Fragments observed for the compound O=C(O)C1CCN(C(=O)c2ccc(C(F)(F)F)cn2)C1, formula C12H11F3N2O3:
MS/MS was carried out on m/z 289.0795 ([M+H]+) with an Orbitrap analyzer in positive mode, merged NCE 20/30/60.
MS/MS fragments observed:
70.065(0.03)
104.013(0.02)
146.021(0.07)
164.032(1.00)
192.027(0.50)
271.069(0.28)
289.080(0.28)
